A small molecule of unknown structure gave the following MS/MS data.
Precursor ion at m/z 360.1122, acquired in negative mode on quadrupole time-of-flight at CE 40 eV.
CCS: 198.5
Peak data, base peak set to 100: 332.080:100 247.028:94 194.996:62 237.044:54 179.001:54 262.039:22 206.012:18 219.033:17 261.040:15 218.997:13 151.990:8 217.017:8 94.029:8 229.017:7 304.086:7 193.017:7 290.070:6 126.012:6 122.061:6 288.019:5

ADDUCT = [M-H]-
FORMULA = C18H20ClN3O3
GROUPS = amide; benzene ring; aryl chloride
SMILES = CC(C)NC(=O)c1ccc(Cl)cc1NC(=O)c1coc(C2CCC2)n1
